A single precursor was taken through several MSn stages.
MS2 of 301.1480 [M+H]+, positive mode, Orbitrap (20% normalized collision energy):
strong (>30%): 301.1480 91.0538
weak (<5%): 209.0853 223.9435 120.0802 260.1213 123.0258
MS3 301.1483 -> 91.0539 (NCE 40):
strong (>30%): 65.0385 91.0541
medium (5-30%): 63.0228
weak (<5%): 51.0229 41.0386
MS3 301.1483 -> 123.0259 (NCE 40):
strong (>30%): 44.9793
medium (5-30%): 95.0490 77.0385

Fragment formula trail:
C16H21N4S+ -(C9H14N4S)-> C7H7+
1. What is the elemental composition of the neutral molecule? C16H20N4S
2. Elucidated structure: Cc1nsc(N2CC3CN(Cc4ccccc4)CC3C2)n1
